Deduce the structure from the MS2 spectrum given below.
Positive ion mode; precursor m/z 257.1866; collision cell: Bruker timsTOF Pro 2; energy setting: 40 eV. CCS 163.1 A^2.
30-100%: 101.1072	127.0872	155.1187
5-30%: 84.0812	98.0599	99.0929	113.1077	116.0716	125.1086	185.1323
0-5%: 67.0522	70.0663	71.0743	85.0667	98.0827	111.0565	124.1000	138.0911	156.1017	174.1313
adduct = [M+H]+
neutral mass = 256.1787
precursor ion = C13H25N2O3+
fragments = 155.1187 C8H15N2O+; 127.0872 C6H11N2O+; 101.1072 C5H13N2+
formula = C13H24N2O3
rdbe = 3
groups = amide, secondary amine, piperazine
name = 1-(2-methylpiperazin-1-yl)-3-(oxan-4-yloxy)propan-1-one
smiles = N1CCN(C(=O)CCOC2CCOCC2)C(C)C1
